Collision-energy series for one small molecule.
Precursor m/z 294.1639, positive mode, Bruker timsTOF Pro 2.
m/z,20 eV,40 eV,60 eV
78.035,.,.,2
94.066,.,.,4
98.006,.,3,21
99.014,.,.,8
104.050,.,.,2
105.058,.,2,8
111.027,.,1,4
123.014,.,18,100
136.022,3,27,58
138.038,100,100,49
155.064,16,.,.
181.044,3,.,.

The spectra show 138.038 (C7H8NS+) as the strongest signal at low energy, with 123.014 (C6H5NS+) taking its place at high energy.
Note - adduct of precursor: [M+H]+
Fragment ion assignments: 155.064 C7H11N2S+, 138.038 C7H8NS+, 136.022 C7H6NS+, 123.014 C6H5NS+, 98.006 C4H4NS+
Elemental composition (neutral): C15H23N3OS
What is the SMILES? O=C(NC1CCCCCC1)NC(c1nccs1)C1CC1
